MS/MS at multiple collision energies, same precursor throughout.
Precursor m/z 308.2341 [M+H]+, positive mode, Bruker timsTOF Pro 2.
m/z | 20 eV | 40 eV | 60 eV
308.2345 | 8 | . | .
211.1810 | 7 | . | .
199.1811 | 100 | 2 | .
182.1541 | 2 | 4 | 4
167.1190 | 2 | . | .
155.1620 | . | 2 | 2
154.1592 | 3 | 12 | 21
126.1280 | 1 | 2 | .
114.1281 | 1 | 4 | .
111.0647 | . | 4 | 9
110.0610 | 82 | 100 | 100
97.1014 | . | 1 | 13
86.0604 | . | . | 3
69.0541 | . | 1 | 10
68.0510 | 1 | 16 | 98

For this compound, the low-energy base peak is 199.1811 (C11H23N2O+) and the high-energy base peak is 110.0610 (C6H8NO+).
Peak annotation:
199.1811 C11H23N2O+, 154.1592 C10H20N+, 110.0610 C6H8NO+, 97.1014 C7H13+, 68.0510 C4H6N+
Which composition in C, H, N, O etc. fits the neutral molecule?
C17H29N3O2
Which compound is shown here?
N-(cyclohexylmethyl)-2-{[(3,5-dimethyl-1,2-oxazol-4-yl)methyl]amino}-2-methylpropanamide
Structural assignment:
Cc1noc(C)c1CNC(C)(C)C(=O)NCC1CCCCC1
